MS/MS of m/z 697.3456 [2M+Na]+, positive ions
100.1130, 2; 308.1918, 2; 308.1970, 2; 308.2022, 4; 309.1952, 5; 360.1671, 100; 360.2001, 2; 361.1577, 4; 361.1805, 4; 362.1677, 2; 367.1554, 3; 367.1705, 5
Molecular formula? C20H23N3O2
Any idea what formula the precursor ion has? C40H46N6NaO4+
Which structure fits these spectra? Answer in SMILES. CN(C(=O)c1cccc(NCC(=O)NCC2CC2)c1)c1ccccc1
Instrument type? Bruker timsTOF Pro 2
Which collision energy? 40 eV
CCS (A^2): 266.9
